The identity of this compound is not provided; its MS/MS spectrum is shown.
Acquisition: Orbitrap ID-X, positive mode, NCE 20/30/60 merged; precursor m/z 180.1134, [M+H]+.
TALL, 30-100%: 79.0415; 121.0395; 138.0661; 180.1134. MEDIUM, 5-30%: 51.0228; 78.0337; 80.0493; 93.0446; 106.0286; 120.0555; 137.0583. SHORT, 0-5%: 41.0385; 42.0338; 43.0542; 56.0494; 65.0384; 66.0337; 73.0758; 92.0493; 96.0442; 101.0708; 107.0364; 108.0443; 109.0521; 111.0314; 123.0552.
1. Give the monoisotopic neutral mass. 179.1059
2. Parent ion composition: C9H14N3O+
3. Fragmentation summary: 138.0661 C6H8N3O+; 137.0583 C6H7N3O+; 121.0395 C6H5N2O+; 120.0555 C6H6N3+; 93.0446 C5H5N2+; 80.0493 C5H6N+; 79.0415 C5H5N+; 78.0337 C5H4N+
4. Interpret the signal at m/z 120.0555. C6H6N3+
5. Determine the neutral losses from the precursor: C3H6 (propene) to 138.0661
6. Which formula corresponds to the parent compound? C9H13N3O
7. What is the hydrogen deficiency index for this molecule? 5
8. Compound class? Pyridinecarboxylic acids and derivatives
9. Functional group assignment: amide; pyridine
10. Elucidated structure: CC(C)NNC(=O)c1ccncc1
11. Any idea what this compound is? iproniazid
